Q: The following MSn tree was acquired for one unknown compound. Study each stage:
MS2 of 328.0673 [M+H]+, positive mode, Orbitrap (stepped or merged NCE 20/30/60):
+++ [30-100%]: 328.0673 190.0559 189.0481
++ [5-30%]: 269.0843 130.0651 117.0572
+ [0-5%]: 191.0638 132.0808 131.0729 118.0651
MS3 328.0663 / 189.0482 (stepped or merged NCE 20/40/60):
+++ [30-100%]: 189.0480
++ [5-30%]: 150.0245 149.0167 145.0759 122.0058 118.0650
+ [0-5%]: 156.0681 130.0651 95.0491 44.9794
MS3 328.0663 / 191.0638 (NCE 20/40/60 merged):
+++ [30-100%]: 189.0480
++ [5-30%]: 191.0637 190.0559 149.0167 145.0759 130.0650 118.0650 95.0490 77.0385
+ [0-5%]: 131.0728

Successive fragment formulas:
C17H15ClN3S+, minus C7H6ClN gives C10H9N2S+
C17H15ClN3S+, minus C7H4ClN gives C10H11N2S+
Question: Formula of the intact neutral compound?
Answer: C17H14ClN3S
Question: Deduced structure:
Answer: Clc1ccccc1C=NN=c1scc(C)n1-c1ccccc1
